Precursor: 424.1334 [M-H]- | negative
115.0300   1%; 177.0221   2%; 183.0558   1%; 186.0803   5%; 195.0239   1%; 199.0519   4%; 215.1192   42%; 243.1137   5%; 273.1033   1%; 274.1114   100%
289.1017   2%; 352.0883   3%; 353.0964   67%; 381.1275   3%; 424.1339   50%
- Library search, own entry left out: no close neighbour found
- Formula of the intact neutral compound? C22H23N3O4S
- Precursor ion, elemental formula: C22H22N3O4S-
- Connectivity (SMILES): CCN1C(=O)CC(c2nc(-c3ccc(S(C)(=O)=O)cc3)no2)C1c1cccc(C)c1
- What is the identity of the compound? 1-ethyl-4-[3-(4-methanesulfonylphenyl)-1,2,4-oxadiazol-5-yl]-5-(3-methylphenyl)pyrrolidin-2-one
- Which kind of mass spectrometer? Bruker timsTOF Pro 2
- Energy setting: 20/40/60 eV combined
- CCS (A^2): 210.8
